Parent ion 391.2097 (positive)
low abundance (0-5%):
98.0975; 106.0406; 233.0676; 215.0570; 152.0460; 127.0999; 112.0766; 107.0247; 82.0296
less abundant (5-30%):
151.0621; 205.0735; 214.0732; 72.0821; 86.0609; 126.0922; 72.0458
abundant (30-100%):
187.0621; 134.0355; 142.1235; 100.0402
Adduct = [M+H]+
Candidate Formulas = C17H34Cl2F2N2O (+2.0 ppm), C18H26N6O4 (+2.2 ppm), C13H26F4N6O3 (+5.6 ppm); 76 CHNOPSFCl formulas within 10 ppm
Formula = C18H26N6O4
Precursor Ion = C18H27N6O4+
Fragments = 214.0732 C10H8N5O+; 205.0735 C9H9N4O2+; 187.0621 C9H7N4O+; 151.0621 C6H7N4O+; 142.1235 C8H16NO+; 134.0355 C6H4N3O+; 100.0402 C4H6NO2+; 72.0821 C4H10N+
Smiles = CC(NC(=O)CCC(=O)Nc1ccc2[nH]c(=O)[nH]c2n1)C(C)N1CCOCC1
Name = N'-[3-(morpholin-4-yl)butan-2-yl]-N-{2-oxo-1H,2H,3H-imidazo[4,5-b]pyridin-5-yl}butanediamide
Instrument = Bruker timsTOF Pro 2
Collision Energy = 60 eV
Ccs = 194.3
